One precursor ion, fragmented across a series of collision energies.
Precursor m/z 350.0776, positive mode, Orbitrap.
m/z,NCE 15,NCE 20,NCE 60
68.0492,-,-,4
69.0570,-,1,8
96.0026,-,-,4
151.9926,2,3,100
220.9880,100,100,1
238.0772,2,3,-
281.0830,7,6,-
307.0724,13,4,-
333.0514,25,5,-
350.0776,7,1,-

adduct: [M+H]+
formula: C13H14F3N3O3S
smiles: NC(=O)NC1CCN(C(=O)c2ccccc2[S+]([O-])C(F)(F)F)C1
